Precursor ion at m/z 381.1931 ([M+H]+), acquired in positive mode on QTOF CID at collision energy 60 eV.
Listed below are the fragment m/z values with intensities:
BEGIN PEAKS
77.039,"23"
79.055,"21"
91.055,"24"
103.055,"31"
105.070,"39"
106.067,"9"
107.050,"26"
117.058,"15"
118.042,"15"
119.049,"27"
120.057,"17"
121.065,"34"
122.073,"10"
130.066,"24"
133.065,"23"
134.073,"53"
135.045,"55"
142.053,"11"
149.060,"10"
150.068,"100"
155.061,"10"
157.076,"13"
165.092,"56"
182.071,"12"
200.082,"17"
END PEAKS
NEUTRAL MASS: 380.1848
PRECURSOR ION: C21H25N4O3+
FRAGMENTS: 165.092 C10H13O2+; 150.068 C7H8N3O+; 135.045 C8H7O2+
DIAGNOSTIC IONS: 121.065 = methoxybenzyl, 107.050 = hydroxybenzyl, 91.055 = benzyl/tropylium, 77.039 = phenyl
FORMULA: C21H24N4O3
RDBE: 12
GROUPS: methoxy; urea; benzene ring; pyrazole
SMILES: COc1ccc(CCNC(=O)Nc2nn(C)cc2-c2ccccc2)cc1OC
NAME: 1-[2-(3,4-dimethoxyphenyl)ethyl]-3-(1-methyl-4-phenyl-1H-pyrazol-3-yl)urea
